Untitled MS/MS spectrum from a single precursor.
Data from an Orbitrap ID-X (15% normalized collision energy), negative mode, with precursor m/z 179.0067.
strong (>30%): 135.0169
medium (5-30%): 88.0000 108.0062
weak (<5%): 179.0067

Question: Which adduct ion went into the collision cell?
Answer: [M-H]-
Question: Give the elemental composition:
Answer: C5H3F3N2O2
Question: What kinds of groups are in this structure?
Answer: carboxylic acid; pyrazole; trifluoromethyl
Question: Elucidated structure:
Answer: O=C(O)c1[nH]ncc1C(F)(F)F
